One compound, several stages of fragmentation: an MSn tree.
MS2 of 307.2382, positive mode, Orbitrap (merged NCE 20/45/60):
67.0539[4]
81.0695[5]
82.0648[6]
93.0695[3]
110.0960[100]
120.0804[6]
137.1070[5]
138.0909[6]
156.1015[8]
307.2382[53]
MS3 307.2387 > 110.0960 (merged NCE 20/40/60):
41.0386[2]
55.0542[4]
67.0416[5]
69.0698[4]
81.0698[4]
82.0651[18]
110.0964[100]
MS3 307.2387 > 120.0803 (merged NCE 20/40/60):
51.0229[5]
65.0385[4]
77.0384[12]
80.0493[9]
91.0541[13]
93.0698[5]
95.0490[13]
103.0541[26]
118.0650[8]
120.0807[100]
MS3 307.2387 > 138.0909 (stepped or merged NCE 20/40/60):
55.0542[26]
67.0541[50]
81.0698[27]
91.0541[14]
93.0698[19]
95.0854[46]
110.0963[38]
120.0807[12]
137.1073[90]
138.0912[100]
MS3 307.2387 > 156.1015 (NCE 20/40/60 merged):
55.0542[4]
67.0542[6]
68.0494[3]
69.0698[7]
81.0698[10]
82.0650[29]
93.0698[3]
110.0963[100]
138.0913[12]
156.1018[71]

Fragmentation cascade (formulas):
C18H31N2O2+ -(C11H19NO2)-> C7H12N+
C18H31N2O2+ -(C10H21NO2)-> C8H10N+
C18H31N2O2+ -(C10H19NO)-> C8H12NO+
ADDUCT	[M+H]+
FORMULA	C18H30N2O2
SMILES	C1COCCC12CCC(NC(=O)C13CCCC1NCC3)CC2
